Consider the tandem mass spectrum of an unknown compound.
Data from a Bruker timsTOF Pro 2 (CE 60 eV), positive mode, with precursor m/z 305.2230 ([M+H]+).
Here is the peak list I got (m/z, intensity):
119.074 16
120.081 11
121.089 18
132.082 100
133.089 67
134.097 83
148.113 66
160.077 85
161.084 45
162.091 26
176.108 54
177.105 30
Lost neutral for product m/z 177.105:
C8H16O
Give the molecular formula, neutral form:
C18H28N2O2
Annotated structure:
CCc1nc(C(C)C)ccc1C(=O)NCC1(C)CCOCC1
